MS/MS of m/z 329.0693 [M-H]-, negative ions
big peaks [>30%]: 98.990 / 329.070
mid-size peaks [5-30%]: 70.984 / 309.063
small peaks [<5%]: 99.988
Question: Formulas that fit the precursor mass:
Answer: C13H13F3N4OS (+1.1 ppm), C11H20Cl2N2O5 (+5.0 ppm), C13H11ClN8O (+6.5 ppm), C15H12ClFN6 (-9.2 ppm); 85 CHNOPSFCl formulas within 10 ppm
Question: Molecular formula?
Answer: C13H13F3N4OS
Question: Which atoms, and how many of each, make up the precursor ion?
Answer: C13H12F3N4OS-
Question: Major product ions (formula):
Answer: 309.063 C13H11F2N4OS-
Question: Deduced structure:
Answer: CN(CC(F)(F)F)C(=O)c1ccc(CSc2nnc[nH]2)cc1
Question: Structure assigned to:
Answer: N-methyl-4-[(4H-1,2,4-triazol-3-ylsulfanyl)methyl]-N-(2,2,2-trifluoroethyl)benzamide
Question: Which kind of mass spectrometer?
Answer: Bruker timsTOF Pro 2
Question: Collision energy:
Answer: 20/40/60 eV combined
Question: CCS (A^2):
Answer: 167.9
